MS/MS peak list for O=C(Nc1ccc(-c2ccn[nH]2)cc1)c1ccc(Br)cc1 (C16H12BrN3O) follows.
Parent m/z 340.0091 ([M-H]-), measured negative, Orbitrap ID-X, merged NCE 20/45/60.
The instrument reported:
41.9981 = 44 (CNO-), 78.9185 = 769 (Br-), 141.0456 = 24 (C9H5N2-), 156.0450 = 46, 184.0511 = 605 (C10H6N3O-), 340.0080 = 1000 (C16H11BrN3O-)
